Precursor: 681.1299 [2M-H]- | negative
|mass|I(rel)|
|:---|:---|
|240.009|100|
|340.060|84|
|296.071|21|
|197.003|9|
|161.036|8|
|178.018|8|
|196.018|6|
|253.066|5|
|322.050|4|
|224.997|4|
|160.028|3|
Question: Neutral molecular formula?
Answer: C13H15N3O6S
Question: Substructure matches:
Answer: carboxylic acid, sulfonamide, benzene ring, pyrimidine
Question: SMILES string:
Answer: CC(CNS(=O)(=O)c1ccc2[nH]c(=O)[nH]c(=O)c2c1)CC(=O)O
Question: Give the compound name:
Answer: 4-(2,4-dioxo-1,2,3,4-tetrahydroquinazoline-6-sulfonamido)-3-methylbutanoic acid
Question: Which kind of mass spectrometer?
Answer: Bruker timsTOF Pro 2
Question: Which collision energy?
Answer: 60 eV
Question: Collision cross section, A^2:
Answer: 230.6
